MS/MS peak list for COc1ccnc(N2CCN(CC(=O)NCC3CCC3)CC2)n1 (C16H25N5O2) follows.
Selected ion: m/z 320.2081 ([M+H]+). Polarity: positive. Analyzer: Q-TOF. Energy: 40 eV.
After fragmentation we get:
30-100%: [178.098 [C9H12N3O+] / 152.082 [C7H10N3O+]]
5-30%: [207.125 [C10H15N4O+] / 126.066 [C5H8N3O+] / 109.040 [C5H5N2O+]]
0-5%: [176.083 [C9H10N3O+] / 95.060 [C5H7N2+] / 82.066 [C5H8N+]]
